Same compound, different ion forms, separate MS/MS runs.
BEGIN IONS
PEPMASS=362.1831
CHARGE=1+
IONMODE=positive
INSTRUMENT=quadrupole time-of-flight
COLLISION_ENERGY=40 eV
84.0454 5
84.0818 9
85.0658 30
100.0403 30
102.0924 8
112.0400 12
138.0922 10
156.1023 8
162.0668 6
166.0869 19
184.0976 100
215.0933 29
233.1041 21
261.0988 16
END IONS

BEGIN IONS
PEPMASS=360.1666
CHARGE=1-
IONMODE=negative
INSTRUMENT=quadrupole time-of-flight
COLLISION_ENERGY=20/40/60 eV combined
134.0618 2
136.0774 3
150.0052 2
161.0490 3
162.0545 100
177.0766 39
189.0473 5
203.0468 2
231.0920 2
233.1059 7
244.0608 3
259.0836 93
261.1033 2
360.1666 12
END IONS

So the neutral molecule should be 361.1758 from 362.1831 as [M+H]+, 361.1739 from 360.1666 as [M-H]-.
formula: C17H23N5O4
fragments: from the [M+H]+ precursor, 233.1041 C11H13N4O2+, 215.0933 C11H11N4O+, 184.0976 C9H14NO3+, 100.0403 C4H6NO2+, 85.0658 C5H9O+
smiles: Cn1c(=O)n(C)c2nc(NC(=O)CCC(=O)N3CCCC3CO)ccc21
